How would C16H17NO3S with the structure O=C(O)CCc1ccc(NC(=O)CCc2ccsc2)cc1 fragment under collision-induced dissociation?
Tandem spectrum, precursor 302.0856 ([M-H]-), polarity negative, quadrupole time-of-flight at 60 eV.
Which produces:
Intense (above 30% of base peak): 92.0512 [C6H6N-] / 96.0047 [C5H4S-]
Moderate (5-30%): 82.9975 [C4H3S-] / 109.0121 [C6H5S-] / 111.0281 [C6H7S-] / 118.0637 / 118.0663 [C8H8N-] / 120.0801 / 132.0474
Faint (below 5%): 111.0246 [C9H3-] / 120.0867 / 160.0762 [C10H10NO-] / 178.0308
